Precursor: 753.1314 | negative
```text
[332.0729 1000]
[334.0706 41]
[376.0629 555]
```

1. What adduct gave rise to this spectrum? [2M-H]-
2. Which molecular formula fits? C15H20ClNO6S
3. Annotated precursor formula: C30H39Cl2N2O12S2-
4. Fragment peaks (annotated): 376.0629 C15H19ClNO6S-; 332.0729 C14H19ClNO4S-
5. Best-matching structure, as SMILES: COc1cc(Cl)c(S(=O)(=O)N2CCCCC2CC(=O)O)cc1OC
6. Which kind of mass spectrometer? Bruker timsTOF Pro 2
7. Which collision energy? 40 eV
8. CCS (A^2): 246.8
